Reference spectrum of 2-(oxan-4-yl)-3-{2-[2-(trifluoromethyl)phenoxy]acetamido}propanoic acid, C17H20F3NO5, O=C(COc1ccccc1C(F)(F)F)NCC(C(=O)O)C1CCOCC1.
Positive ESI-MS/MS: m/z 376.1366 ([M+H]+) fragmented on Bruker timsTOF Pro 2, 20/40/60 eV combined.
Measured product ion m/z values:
77.039	7	C6H5+
83.050	6	C5H7O+
93.070	9	C7H9+
95.050	100	C6H7O+
95.086	9	C7H11+
97.065	7	C6H9O+
127.036	8	C7H5F2+
139.076	82	C8H11O2+
184.058	7
200.052	10	C9H8F2NO2+
232.058	7	C10H9F3NO2+
338.121	5
356.132	8	C17H20F2NO5+
358.126	88	C17H19F3NO4+
CCS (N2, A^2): 180.6
